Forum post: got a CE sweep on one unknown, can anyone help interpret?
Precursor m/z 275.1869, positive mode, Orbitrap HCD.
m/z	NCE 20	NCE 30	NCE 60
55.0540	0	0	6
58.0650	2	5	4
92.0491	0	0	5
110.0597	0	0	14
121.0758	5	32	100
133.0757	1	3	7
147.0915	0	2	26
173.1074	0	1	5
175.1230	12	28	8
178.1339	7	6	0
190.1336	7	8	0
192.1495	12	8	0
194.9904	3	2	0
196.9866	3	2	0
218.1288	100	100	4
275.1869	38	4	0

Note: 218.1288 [C12H16N3O+] is the top peak at low CE, replaced by 121.0758 [C7H9N2+] once the energy is high.
By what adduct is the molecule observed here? [M+H]+
Which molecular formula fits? C15H22N4O
Structure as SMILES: Cc1cccc(N2CCC(NC(=O)NC3CC3)CC2)n1
